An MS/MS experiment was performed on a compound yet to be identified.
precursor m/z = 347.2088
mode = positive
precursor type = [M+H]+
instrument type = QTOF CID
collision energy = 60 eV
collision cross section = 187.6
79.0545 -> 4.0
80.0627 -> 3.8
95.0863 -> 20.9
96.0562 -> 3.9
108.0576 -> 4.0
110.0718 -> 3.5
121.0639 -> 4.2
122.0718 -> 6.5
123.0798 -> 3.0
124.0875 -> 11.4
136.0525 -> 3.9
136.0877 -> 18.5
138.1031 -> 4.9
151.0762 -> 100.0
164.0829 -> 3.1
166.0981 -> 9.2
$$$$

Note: [M+H]+ assumed; M = 347.2088 - 1.0073 = 346.2015 Da.
26 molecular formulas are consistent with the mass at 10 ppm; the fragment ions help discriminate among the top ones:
C15H27FN4O4 -0.3 ppm, 100%
C11H26N10OS +1.0 ppm, 100%
C18H26N4O3 +3.0 ppm, 100%
Tie-break: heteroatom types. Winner C18H26N4O3 (+3.0 ppm, RDBE 8); runner-up C15H27FN4O4 needs more element kinds.
Product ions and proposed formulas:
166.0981 C8H12N3O+, loss of C10H15NO2
151.0762 C9H11O2+, loss of C9H16N4O
138.1031 C7H12N3+, loss of C11H15NO3
136.0877 C7H10N3+, loss of C11H17NO3
124.0875 C6H10N3+, loss of C12H17NO3
122.0718 C6H8N3+, loss of C12H19NO3
121.0639 C8H9O+, loss of C10H18N4O2
95.0863 C7H11+, loss of C11H16N4O3
79.0545 C6H7+, loss of C12H20N4O3
Annotation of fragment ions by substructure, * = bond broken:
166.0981 *CC1OCCC1c1nc(C)n[nH]1
151.0762 *C(=O)c1cc(CC)c(CC)o1
124.0875 *CCC(*)c1nc(C)n[nH]1
122.0718 *CCC(*)c1nc(C)n[nH]1
Annotation: CCc1cc(C(=O)N(C)CC2OCCC2c2nc(C)n[nH]2)oc1CC, C18H26N4O3
